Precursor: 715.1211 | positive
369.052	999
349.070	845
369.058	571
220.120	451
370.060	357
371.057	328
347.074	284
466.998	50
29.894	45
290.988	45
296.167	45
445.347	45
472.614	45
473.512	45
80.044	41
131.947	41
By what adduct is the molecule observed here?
[2M+Na]+
Exact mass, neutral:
346.0655
Give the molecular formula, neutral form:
C16H15ClN4OS
Determine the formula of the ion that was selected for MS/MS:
C32H30Cl2N8NaO2S2+
DBE:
11
MS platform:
Bruker timsTOF Pro 2
Collision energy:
stepped 20/40/60 eV
CCS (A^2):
247.0
